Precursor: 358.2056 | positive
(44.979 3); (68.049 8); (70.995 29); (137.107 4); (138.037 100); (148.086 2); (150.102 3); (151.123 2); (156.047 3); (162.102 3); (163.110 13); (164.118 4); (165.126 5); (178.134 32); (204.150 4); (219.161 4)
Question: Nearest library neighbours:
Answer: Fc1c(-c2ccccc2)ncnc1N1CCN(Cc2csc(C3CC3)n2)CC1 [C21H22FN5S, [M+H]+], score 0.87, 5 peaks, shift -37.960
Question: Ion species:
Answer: [M+H]+
Question: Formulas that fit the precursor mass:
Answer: C15H32FNO5S (-0.6 ppm), C19H27N5S (-1.1 ppm), C14H31NO9 (-4.4 ppm); 18 CHNOPSFCl formulas within 5 ppm
Question: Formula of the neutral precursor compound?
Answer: C19H27N5S
Question: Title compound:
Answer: 4-tert-butyl-6-{4-[(2-cyclopropyl-1,3-thiazol-4-yl)methyl]piperazin-1-yl}pyrimidine
Question: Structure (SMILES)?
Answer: CC(C)(C)c1cc(N2CCN(Cc3csc(C4CC4)n3)CC2)ncn1
Question: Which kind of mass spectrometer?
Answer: Orbitrap ID-X
Question: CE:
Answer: 60% (normalized)
